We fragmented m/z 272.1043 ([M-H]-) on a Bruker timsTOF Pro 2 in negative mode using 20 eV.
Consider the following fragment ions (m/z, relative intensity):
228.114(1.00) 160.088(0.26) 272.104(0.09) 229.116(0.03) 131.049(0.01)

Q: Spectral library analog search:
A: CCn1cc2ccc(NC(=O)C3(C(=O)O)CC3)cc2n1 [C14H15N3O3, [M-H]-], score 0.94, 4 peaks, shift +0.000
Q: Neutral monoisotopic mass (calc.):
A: 273.1113
Q: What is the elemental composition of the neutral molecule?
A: C14H15N3O3
Q: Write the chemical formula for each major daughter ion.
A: 228.114 C13H14N3O-; 160.088 C9H10N3-
Q: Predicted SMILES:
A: CCn1ncc2ccc(NC(=O)C3(C(=O)O)CC3)cc21
